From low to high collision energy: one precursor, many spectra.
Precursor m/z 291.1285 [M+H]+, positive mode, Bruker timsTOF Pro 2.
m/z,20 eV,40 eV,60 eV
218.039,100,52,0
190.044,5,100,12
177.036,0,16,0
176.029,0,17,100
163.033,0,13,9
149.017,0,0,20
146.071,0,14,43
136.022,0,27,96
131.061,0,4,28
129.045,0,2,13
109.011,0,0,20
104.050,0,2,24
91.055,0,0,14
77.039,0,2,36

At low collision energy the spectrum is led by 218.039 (C10H8N3OS+); at high energy, 176.029 (C8H6N3S+) takes over.
Which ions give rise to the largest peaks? 218.039 C10H8N3OS+; 190.044 C9H8N3S+; 176.029 C8H6N3S+; 146.071 C8H8N3+; 129.045 C8H5N2+; 77.039 C6H5+
Composition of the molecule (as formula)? C14H18N4OS
Predicted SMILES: CC(C)CNC(=O)CSc1nncn1-c1ccccc1
